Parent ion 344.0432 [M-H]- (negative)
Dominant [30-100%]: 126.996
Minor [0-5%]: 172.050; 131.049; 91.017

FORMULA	C16H12ClN3O4
FRAGMENTS	126.996 C6H4ClO-
GROUPS	amide, benzene ring, aryl chloride
SMILES	O=C(COc1ccc(Cl)cc1)Nc1cccc(-c2noc(=O)[nH]2)c1
INSTRUMENT	Bruker timsTOF Pro 2
COLLISION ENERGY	60 eV
CCS	189.0
